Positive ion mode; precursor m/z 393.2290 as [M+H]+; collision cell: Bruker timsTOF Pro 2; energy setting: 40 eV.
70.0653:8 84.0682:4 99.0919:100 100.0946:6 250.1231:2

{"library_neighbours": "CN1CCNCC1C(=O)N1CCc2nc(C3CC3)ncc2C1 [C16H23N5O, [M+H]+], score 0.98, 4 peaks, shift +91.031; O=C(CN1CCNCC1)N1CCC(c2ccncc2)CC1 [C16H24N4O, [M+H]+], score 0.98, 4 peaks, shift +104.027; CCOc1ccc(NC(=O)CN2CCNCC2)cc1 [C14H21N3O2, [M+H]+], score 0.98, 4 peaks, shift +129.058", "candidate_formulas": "C18H31F3N4S (-1.1 ppm), C23H28N4O2 (+1.3 ppm), C11H25F5N10 (+8.5 ppm); 54 CHNOPSFCl formulas within 10 ppm", "formula": "C23H28N4O2", "fragments": "99.0919 C5H11N2+; 84.0682 C4H8N2+; 70.0653 C4H8N+", "smiles": "COc1ccc(C(CNC(=O)C2CNCCN2C)c2c[nH]c3ccccc23)cc1", "name": "N-[2-(1H-indol-3-yl)-2-(4-methoxyphenyl)ethyl]-1-methylpiperazine-2-carboxamide"}
